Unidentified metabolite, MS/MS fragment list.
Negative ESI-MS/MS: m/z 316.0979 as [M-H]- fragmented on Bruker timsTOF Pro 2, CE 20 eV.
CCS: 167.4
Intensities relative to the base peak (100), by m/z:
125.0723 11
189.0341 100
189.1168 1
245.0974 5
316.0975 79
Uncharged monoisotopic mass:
317.1045
Precursor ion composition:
C12H18N3O5S-
Note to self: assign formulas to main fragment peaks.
245.0974 C10H17N2O3S-; 189.0341 C6H9N2O3S-; 125.0723 C6H9N2O-
Which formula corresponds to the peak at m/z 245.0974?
C10H17N2O3S-
Proposed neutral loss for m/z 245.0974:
C2HNO2
Anyone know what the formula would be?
C12H19N3O5S
Rings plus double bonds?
5
Q: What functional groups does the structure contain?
carboxylic acid; methoxy; sulfonamide; piperidine; pyrazole
Identify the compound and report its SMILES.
c1nn(CCOC)cc1S(=O)(=O)N1CCCCC1C(=O)O
